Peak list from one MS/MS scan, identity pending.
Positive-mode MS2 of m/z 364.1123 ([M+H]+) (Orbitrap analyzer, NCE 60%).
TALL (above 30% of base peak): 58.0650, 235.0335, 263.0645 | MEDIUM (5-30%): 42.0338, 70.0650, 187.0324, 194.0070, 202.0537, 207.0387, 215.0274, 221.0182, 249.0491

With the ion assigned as [M+H]+, the free molecule has mass 364.1123 - 1.0073 = 363.1050.
There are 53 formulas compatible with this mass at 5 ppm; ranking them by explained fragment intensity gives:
C17H18FN3O3S -0.7 ppm, 100%
C11H17F4N3O6 -0.9 ppm, 95%
C12H13N9O5 +2.9 ppm, 95%
C11H19FN7O2PS +2.1 ppm, 93%
Best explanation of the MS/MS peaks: C17H18FN3O3S (-0.7 ppm, RDBE 10).
Key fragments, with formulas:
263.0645 C13H12FN2OS+, loss of C4H7NO2
235.0335 C11H8FN2OS+, loss of C6H11NO2
221.0182 C10H6FN2OS+, loss of C7H13NO2
215.0274 C11H7N2OS+, loss of C6H12FNO2
207.0387 C10H8FN2S+, loss of C7H11NO3
194.0070 C9H5FNOS+, loss of C8H14N2O2
70.0650 C4H8N+, loss of C13H11FN2O3S
58.0650 C3H8N+, loss of C14H11FN2O3S
42.0338 C2H4N+, loss of C15H15FN2O3S
Class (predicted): Quinolines and derivatives / Quinoline carboxylic acids
On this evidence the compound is Rufloxacin (C17H18FN3O3S), SMILES N1(c2c(F)cc3c(=O)c(C(=O)O)cn4c3c2SCC4)CCN(C)CC1.
